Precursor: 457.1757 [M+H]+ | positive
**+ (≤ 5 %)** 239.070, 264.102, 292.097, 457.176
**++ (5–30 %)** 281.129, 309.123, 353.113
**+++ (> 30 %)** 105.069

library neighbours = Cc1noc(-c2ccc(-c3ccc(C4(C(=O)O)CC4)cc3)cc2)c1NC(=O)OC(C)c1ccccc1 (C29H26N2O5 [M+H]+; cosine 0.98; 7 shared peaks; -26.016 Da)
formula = C27H24N2O5
fragments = 353.113 C19H17N2O5+, 309.123 C18H17N2O3+, 105.069 C8H9+
smiles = Cc1noc(-c2ccc(-c3ccc(CC(=O)O)cc3)cc2)c1NC(=O)OC(C)c1ccccc1
instrument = Orbitrap ID-X
collision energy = NCE 15%
